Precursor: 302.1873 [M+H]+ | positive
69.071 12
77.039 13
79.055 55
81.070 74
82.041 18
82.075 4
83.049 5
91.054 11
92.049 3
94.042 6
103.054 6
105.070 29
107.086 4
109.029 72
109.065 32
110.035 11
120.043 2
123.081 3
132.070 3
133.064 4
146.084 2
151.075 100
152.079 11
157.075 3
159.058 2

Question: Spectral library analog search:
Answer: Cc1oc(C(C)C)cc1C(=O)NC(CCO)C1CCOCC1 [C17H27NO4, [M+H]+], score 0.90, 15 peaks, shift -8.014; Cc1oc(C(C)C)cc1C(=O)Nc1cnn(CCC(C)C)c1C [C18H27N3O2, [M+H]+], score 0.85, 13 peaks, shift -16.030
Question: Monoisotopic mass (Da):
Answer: 301.1790
Question: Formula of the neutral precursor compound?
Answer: C17H23N3O2
Question: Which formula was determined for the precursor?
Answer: C17H24N3O2+
Question: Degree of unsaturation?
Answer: 8
Question: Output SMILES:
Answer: Cc1oc(C(C)C)cc1C(=O)Nc1cnn(C(C)C2CC2)c1
Question: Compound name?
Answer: N-[1-(1-cyclopropylethyl)-1H-pyrazol-4-yl]-2-methyl-5-(propan-2-yl)furan-3-carboxamide
Question: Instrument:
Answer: Bruker timsTOF Pro 2
Question: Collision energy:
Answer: 60 eV
Question: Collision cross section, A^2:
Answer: 185.2
